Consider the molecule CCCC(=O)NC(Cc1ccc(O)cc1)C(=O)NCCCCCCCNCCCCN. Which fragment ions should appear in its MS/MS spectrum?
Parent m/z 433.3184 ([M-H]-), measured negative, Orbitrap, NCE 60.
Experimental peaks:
abundant (> 30 %): [257.2336 [C13H29N4O-]]
less abundant (5–30 %): [73.0402 255.2174]
